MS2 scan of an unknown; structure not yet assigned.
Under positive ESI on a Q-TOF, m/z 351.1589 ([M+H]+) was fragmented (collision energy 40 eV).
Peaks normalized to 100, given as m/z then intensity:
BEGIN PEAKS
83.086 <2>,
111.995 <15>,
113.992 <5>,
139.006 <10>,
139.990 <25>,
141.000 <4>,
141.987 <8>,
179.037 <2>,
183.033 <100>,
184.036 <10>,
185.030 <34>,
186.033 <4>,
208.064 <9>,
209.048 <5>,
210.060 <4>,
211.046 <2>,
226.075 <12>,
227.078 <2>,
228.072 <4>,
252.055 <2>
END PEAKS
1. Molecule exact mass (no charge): 350.1510
2. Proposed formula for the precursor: C17H24ClN4O2+
3. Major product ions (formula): 226.075 C10H13ClN3O+; 209.048 C10H10ClN2O+; 208.064 C10H11ClN3+; 183.033 C8H8ClN2O+; 139.990 C6H3ClNO+; 139.006 C6H4ClN2+; 111.995 C5H3ClN+
4. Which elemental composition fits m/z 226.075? C10H13ClN3O+
5. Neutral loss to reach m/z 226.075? C7H11NO
6. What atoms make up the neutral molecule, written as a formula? C17H23ClN4O2
7. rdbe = 8
8. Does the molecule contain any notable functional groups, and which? amide; urea; pyridine; piperazine; aryl chloride
9. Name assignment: 4-(4-chloropyridine-2-carbonyl)-N-cyclohexylpiperazine-1-carboxamide
10. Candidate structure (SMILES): c1c(Cl)ccnc1C(=O)N1CCN(C(=O)NC2CCCCC2)CC1
